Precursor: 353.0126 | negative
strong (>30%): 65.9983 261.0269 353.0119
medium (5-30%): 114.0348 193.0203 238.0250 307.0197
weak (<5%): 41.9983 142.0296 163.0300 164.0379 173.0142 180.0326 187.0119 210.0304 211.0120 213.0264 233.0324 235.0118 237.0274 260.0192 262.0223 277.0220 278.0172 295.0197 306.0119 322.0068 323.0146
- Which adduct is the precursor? [M-H]-
- Candidate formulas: C12H13Cl2FN2O5 (+3.7 ppm), C13H5F3N4O5 (-3.7 ppm), C19H12ClO3P (-3.9 ppm); 78 CHNOPSFCl formulas within 5 ppm
- Provide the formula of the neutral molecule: C13H5F3N4O5
- Which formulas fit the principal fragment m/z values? 307.0197 C13H4F3N3O3-; 306.0119 C13H3F3N3O3-; 262.0223 C12H3F3N3O-; 261.0269 C13H4F3N2O-; 238.0250 C12H4N3O3-
- Which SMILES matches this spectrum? N#Cc1c(C(F)(F)F)c([N+](=O)[O-])c(-c2cccc([N+](=O)[O-])c2)[nH]c1=O
- Any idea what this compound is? SynuClean-D
- Instrument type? Orbitrap ID-X, MSn scans merged into one pseudo-MS2
- Energy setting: NCE 20/40/45/60 merged
